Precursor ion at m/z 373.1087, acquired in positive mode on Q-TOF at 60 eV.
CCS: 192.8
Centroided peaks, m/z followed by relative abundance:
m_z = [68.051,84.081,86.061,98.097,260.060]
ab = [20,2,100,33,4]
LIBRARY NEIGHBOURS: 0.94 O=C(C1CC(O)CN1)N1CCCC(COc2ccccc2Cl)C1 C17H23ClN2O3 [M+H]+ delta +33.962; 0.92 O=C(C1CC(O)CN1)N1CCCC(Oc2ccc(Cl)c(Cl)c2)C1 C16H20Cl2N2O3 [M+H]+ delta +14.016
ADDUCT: [M+H]+
CANDIDATE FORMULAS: C17H22Cl2N2O3 (+1.8 ppm), C17H17N4O4P (+7.2 ppm), C14H15F3N6OS (+9.2 ppm); 139 CHNOPSFCl formulas within 10 ppm
FORMULA: C17H22Cl2N2O3
FRAGMENTS: 260.060 C12H16Cl2NO+; 98.097 C6H12N+; 86.061 C4H8NO+; 68.051 C4H6N+
DIAGNOSTIC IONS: 84.081 = tetrahydropyridinium (piperidine type)
GROUPS: amide, alcohol, secondary amine, benzene ring, piperidine, pyrrolidine, aryl chloride
SMILES: O=C(C1CC(O)CN1)N1CCC(COc2cc(Cl)cc(Cl)c2)CC1
NAME: 5-{4-[(3,5-dichlorophenoxy)methyl]piperidine-1-carbonyl}pyrrolidin-3-ol
